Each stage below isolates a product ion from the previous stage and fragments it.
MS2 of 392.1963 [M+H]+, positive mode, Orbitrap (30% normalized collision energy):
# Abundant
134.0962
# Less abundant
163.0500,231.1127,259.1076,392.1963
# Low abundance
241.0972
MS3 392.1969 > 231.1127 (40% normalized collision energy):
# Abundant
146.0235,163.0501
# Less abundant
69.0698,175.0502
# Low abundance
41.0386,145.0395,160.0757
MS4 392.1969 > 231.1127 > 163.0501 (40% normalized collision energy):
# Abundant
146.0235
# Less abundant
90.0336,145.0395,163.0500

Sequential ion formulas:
C23H26N3O3+ -(C10H11NO)-> C13H15N2O2+ -(C5H8)-> C8H7N2O2+
Question: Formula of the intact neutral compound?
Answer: C23H25N3O3
Question: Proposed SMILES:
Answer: O=C(CCCCCn1c(=O)[nH]c2ccccc2c1=O)N1CCc2ccccc2C1
